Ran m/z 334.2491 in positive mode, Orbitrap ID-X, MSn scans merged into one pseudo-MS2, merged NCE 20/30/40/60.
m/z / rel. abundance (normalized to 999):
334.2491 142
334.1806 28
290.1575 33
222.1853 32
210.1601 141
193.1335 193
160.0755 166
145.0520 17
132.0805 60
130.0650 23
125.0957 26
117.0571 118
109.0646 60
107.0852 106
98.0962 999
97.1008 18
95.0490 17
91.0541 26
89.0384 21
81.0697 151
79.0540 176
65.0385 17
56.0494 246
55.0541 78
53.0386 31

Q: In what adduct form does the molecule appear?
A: [M+H]+
Q: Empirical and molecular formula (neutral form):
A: C19H31N3O2
Q: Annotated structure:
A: CC(C)c1noc(C2(NC(=O)CCC3CCCC3)CCCCC2)n1
